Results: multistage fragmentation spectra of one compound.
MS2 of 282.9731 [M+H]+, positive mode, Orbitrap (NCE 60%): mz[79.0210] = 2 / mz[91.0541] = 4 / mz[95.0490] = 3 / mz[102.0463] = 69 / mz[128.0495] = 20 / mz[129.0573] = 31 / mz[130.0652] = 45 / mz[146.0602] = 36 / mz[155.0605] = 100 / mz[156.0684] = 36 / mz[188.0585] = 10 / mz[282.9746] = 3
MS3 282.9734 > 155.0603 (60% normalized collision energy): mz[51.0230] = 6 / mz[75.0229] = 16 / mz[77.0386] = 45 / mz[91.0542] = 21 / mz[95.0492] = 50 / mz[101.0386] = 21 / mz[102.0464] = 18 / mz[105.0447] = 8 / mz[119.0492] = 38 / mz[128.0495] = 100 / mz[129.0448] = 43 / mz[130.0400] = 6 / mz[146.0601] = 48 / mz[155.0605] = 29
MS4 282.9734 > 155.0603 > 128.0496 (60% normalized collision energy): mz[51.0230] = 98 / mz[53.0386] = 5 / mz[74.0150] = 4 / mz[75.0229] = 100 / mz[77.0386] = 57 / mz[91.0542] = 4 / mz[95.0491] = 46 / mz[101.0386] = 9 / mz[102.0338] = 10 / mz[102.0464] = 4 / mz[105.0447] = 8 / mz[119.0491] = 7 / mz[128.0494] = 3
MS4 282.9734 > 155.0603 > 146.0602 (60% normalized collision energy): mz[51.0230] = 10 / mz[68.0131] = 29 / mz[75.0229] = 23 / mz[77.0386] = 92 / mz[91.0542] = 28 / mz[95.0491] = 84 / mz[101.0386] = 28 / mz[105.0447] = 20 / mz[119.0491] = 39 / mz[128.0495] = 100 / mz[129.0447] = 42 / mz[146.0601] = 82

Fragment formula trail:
C10H8IN2+ -(HI)-> C10H7N2+ -(CHN)-> C9H6N+
Which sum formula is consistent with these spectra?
C10H7IN2
Name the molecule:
4-iodo-6-phenylpyrimidine
Putative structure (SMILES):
Ic1cc(-c2ccccc2)ncn1
